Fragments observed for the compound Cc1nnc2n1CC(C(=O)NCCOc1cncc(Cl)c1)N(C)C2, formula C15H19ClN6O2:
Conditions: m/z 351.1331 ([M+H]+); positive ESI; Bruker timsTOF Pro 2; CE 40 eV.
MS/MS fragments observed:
98.0617;21, 110.0721;18, 125.0831;14, 130.0063;31, 151.0986;100, 179.0935;9, 222.1358;13, 351.1345;9
CCS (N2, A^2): 173.8
